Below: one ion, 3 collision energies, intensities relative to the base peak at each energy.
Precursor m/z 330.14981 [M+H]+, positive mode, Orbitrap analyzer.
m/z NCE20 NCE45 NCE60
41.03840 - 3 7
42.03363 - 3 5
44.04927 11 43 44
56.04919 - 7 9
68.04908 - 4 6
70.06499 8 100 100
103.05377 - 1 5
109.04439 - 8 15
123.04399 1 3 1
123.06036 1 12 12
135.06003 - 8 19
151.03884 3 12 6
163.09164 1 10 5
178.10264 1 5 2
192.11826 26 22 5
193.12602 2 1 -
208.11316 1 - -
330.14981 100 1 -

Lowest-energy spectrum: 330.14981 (C19H21FNO3+) on top. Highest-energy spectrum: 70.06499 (C4H8N+) on top.
Give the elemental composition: C19H20FNO3
Based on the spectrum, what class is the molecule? Piperidines / Phenylpiperidines
Propose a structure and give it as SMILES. Fc1ccc(C2CCNCC2COc2ccc3c(c2)OCO3)cc1
Which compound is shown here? paroxetine
